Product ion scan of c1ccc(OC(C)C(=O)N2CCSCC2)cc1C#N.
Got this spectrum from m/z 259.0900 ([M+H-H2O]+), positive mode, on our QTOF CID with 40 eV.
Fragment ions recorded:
mz,intensity,formula
70.995,19,C3H3S+
98.990,43,C4H3OS+
112.022,7,C5H6NS+
140.017,100,C6H6NOS+
